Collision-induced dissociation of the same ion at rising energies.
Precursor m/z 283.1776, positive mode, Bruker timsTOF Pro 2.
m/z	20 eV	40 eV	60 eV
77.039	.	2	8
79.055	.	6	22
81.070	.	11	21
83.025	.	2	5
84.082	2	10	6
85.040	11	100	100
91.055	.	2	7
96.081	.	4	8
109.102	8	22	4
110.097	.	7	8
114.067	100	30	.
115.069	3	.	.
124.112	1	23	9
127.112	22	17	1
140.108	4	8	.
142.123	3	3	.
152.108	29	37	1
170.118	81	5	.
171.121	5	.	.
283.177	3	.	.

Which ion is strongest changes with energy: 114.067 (C4H8N3O+) at the low end, 85.040 (C3H5N2O+) at the high end.
In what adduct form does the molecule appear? [M+H]+
What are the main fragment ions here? 170.118 C9H16NO2+; 152.108 C9H14NO+; 127.112 C8H15O+; 124.112 C8H14N+; 114.067 C4H8N3O+; 109.102 C8H13+; 85.040 C3H5N2O+; 84.082 C5H10N+
What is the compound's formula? C13H22N4O3
Structure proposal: C1CCOC(CCCNC(=O)NCc2nc(C)no2)C1
